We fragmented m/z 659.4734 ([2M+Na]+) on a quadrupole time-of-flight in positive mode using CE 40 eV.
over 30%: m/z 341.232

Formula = C18H30N4O
